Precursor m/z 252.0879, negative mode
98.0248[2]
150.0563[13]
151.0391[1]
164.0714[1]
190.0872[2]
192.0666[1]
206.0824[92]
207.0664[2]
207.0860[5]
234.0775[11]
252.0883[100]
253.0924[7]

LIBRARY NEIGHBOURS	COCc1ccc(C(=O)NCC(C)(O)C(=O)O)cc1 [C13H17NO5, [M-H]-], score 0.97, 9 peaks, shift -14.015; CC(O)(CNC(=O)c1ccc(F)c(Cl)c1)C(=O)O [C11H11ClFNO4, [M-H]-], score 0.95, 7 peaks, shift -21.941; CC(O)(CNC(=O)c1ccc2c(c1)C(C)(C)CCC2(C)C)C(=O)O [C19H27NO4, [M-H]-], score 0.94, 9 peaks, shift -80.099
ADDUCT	[M-H]-
FORMULA	C12H15NO5
PRECURSOR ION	C12H14NO5-
FRAGMENTS	234.0775 C12H12NO4-, 206.0824 C11H12NO3-, 150.0563 C8H8NO2-
RDBE	6
SMILES	COc1cccc(C(=O)NCC(C)(O)C(=O)O)c1
INSTRUMENT	Bruker timsTOF Pro 2
COLLISION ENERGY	20 eV
CCS	157.4
